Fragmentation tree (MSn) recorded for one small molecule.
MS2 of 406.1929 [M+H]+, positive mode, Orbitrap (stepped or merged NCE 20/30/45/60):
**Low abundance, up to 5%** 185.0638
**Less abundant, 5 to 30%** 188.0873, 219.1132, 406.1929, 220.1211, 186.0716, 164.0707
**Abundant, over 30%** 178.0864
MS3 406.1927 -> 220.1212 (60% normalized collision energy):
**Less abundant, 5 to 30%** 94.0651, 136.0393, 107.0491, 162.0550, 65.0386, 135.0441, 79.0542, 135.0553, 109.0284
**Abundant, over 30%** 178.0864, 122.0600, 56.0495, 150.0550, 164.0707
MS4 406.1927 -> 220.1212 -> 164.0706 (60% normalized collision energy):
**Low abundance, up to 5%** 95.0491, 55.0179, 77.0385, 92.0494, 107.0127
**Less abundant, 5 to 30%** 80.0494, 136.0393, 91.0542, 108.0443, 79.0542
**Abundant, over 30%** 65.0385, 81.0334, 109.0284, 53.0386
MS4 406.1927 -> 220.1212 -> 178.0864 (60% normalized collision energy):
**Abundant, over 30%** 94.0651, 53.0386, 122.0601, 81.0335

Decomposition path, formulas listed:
C24H25FN3O2+ -(C12H9FN)-> C12H16N2O2+ -(C3H6N)-> C9H10NO2+
C24H25FN3O2+ -(C12H9FN)-> C12H16N2O2+ -(C2H4N)-> C10H12NO2+
Question: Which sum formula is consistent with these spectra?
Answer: C24H24FN3O2
Question: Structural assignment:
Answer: Fc1ccc(-c2cncc(CN3CCN(c4cccc5c4OCCO5)CC3)c2)cc1
Question: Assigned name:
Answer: Adoprazine
